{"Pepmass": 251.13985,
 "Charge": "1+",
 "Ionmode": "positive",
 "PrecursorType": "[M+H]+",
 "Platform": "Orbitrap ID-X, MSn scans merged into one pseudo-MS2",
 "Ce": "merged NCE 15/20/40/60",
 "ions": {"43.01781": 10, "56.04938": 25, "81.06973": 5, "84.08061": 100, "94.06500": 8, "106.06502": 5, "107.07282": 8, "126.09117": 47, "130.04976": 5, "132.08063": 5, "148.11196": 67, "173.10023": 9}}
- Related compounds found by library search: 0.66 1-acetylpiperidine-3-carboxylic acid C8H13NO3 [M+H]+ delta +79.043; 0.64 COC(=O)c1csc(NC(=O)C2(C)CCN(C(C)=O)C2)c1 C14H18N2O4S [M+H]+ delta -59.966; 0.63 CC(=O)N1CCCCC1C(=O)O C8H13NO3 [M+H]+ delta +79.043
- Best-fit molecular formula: C13H18N2O3
- Substructure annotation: carboxylic acid; amide; piperidine
- Top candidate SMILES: CC(=O)N1CCCCC1c1ccc(C(=O)O)n1C
